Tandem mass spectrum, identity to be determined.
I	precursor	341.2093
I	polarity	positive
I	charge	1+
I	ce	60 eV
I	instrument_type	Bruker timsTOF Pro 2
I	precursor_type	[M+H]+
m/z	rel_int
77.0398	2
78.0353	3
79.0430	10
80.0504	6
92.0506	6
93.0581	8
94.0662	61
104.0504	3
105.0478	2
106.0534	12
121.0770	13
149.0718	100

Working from [M+H]+: M = 341.2093 - 1.0073 = 340.2020 Da.
33 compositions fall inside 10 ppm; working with C18H24N6O (+2.5 ppm; RDBE 10).
Which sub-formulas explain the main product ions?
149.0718 C8H9N2O+, loss of C10H16N4
121.0770 C7H9N2+, loss of C11H16N4O
106.0534 C6H6N2+, loss of C12H19N4O
104.0504 C7H6N+, loss of C11H19N5O
94.0662 C6H8N+, loss of C12H17N5O
93.0581 C6H7N+, loss of C12H18N5O
92.0506 C6H6N+, loss of C12H19N5O
80.0504 C5H6N+, loss of C13H19N5O
79.0430 C5H5N+, loss of C13H20N5O
Bond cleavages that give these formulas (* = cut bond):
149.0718 *C(=O)c1ccc(N(C)C)nc1
121.0770 *c1ccc(N(C)C)nc1
79.0430 *c1ccc(*)nc1
The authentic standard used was N-{1-[6-(dimethylamino)pyridine-3-carbonyl]piperidin-4-yl}-6-methylpyridazin-3-amine, C18H24N6O, SMILES c1cc(C)nnc1NC1CCN(C(=O)c2ccc(N(C)C)nc2)CC1.
